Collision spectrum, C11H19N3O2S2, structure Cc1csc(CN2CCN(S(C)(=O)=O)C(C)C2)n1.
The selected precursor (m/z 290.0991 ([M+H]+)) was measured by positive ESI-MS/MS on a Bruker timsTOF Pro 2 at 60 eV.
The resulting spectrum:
70.066; 0.68
72.004; 0.68
82.066; 0.30
84.082; 0.96
97.077; 1.00
111.092; 0.98
112.022; 0.64
191.086; 0.35
Collision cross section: 157.8
